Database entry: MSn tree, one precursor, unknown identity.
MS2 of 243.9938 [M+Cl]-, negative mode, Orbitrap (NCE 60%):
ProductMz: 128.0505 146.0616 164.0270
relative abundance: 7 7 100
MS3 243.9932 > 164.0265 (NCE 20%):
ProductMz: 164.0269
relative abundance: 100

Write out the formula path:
C10H8Cl2NO2- -(CHClO2)-> C9H7ClN-
Neutral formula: C10H8ClNO2. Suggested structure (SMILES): O=C(O)Cc1cc2cc(Cl)ccc2[nH]1. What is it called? 2-(5-chloro-1H-indol-2-yl)acetic acid.
